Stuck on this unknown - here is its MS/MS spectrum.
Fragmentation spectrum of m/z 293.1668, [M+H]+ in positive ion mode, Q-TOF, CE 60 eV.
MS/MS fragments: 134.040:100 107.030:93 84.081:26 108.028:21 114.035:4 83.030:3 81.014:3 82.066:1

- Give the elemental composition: C16H21FN2O2
- Inferred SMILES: COCC1CN(Cc2ccc(C#N)c(F)c2)CC(C)(C)O1
